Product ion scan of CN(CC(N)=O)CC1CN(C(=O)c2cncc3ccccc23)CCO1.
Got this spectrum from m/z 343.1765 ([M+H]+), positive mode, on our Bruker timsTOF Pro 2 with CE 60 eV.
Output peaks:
128.050(1.00)(C9H6N+)  156.045(0.13)(C10H6NO+)  101.039(0.08)  77.039(0.04)(C6H5+)
